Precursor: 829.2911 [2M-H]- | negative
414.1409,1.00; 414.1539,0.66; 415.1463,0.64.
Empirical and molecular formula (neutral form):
C22H20F3N3O2
Instrument:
Bruker timsTOF Pro 2
Collision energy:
40 eV
CCS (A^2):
266.8
